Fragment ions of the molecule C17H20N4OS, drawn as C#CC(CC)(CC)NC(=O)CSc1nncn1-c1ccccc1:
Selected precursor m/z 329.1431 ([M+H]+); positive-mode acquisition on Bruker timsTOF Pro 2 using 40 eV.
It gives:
95.086;2 <C7H11+>, 128.050;5, 132.069;6, 136.022;14 <C7H6NS+>, 146.072;3 <C8H8N3+>, 163.033;9, 176.028;4 <C8H6N3S+>, 177.036;3, 178.044;7 <C8H8N3S+>, 190.044;100 <C9H8N3S+>, 218.039;86 <C10H8N3OS+>, 235.066;6 <C10H11N4OS+>
